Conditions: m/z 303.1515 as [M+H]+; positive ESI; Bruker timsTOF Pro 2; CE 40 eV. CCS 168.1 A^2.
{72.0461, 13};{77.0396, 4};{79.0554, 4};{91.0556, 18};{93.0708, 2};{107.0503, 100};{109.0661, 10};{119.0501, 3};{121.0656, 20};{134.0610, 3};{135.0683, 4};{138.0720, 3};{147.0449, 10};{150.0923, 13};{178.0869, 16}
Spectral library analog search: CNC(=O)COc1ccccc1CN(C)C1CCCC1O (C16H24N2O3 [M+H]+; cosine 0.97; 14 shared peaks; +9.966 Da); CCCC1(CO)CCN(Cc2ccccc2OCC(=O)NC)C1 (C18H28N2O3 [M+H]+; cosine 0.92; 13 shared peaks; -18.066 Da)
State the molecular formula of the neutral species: C17H19FN2O2
Rings/DBs: 9
Compound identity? 2-(2-{[(2-fluoro-5-methylphenyl)amino]methyl}phenoxy)-N-methylacetamide
Write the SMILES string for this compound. CNC(=O)COc1ccccc1CNc1cc(C)ccc1F
